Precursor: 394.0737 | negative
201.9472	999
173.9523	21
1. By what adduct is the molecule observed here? [M-H]-
2. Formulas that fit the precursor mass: C14H20ClFN3O5P (-0.9 ppm), C18H19Cl2N3O3 (+1.6 ppm), C14H17N7O3S2 (-6.2 ppm), C11H18FN7O4S2 (-9.1 ppm); 171 CHNOPSFCl formulas within 10 ppm
3. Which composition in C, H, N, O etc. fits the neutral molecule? C18H19Cl2N3O3
4. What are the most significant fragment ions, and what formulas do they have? 201.9472 C7H2Cl2NO2-
5. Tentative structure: CCOc1c(Cl)cc(NC(=O)c2cncc(N3CCOCC3)c2)cc1Cl
6. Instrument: Bruker timsTOF Pro 2
7. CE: 60 eV
8. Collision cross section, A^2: 200.4
